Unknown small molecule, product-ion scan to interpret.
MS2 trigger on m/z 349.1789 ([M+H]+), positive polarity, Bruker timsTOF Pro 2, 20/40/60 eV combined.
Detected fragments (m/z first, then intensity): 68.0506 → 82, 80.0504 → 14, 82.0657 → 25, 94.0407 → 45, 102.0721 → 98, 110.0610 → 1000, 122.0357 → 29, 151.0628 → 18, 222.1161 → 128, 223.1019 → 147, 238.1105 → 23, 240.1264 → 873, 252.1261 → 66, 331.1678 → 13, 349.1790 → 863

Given [M+H]+, one obtains M = 349.1789 - 1.0073 = 348.1716 Da.
Mass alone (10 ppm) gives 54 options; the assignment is C16H21FN6O2, error +1.8 ppm, RDBE 9.
Assigned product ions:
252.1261 C11H15FN5O+, loss of C5H7NO
240.1264 C10H15FN5O+, loss of C6H7NO
222.1161 C10H13FN5+, loss of C6H9NO2
102.0721 C5H9FN+, loss of C11H13N5O2
68.0506 C4H6N+, loss of C12H16FN5O2
Each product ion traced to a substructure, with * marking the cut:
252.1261 *CN1CC(F)CC1CNC(=O)c1nccnc1N
240.1264 *N1CC(F)CC1CNC(=O)c1nccnc1N
The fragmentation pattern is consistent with Cc1noc(C)c1CN1CC(F)CC1CNC(=O)c1nccnc1N, formula C16H21FN6O2.
